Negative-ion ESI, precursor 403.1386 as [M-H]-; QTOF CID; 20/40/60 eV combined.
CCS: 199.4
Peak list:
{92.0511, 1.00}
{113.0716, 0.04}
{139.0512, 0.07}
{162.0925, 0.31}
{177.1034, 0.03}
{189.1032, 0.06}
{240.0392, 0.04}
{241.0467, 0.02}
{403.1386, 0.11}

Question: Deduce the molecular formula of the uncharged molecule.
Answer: C20H19F3N4O2
Question: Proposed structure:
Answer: CC(C)(NCc1nc(-c2cccc(C(F)(F)F)c2)no1)C(=O)Nc1ccccc1
